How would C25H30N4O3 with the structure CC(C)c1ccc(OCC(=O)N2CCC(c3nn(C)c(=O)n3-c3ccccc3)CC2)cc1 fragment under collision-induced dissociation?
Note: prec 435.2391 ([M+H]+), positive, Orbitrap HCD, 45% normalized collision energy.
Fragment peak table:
257.1392	999	C14H17N4O+
259.1550	939	C14H19N4O+
228.1129	763	C13H14N3O+
149.0958	577	C10H13O+
202.0971	562	C11H12N3O+
271.1551	438	C15H19N4O+
107.0489	226	C7H7O+
299.1497	211	C16H19N4O2+
70.0650	173	C4H8N+
84.0806	168	C5H10N+
96.0806	124	C6H10N+
189.0893	118	C10H11N3O+
82.0649	98	C5H8N+
121.1009	87	C9H13+
147.0915	77
100.0755	76	C5H10NO+
93.0697	70	C7H9+
215.1050	68	C12H13N3O+
393.1914	68	C22H25N4O3+
56.0494	66	C3H6N+
